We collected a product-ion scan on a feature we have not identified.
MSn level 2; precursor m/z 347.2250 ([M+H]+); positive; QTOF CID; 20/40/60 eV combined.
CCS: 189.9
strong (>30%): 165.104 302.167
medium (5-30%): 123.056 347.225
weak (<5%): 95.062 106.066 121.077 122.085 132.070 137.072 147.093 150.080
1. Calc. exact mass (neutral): 346.2169
2. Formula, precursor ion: C19H28FN4O+
3. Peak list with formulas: 302.167 C17H21FN3O+, 165.104 C9H13N2O+, 123.056 C6H7N2O+
4. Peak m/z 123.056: C6H7N2O+
5. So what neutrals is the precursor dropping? C2H7N (dimethylamine or ethylamine) to 302.167
6. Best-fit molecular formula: C19H27FN4O
7. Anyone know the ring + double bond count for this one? 8
8. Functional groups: amide, tertiary amine, benzene ring, pyrazole, aryl fluoride
9. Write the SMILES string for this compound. CN(C)C(CNC(=O)c1cn(C)nc1C(C)(C)C)c1ccc(F)cc1
